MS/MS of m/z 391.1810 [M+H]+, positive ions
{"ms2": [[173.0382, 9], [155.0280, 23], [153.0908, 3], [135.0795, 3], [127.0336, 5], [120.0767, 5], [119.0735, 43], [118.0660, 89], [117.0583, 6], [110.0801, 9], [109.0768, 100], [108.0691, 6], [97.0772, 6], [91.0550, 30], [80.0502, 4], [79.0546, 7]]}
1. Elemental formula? C19H26N4O3S
2. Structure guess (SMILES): CCC(C)NC(=O)Cn1nc(C)c(S(=O)(=O)N2CCc3ccccc32)c1C
3. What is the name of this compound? N-(butan-2-yl)-2-[4-(2,3-dihydro-1H-indole-1-sulfonyl)-3,5-dimethyl-1H-pyrazol-1-yl]acetamide
4. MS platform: Bruker timsTOF Pro 2
5. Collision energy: 60 eV
6. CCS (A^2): 196.8
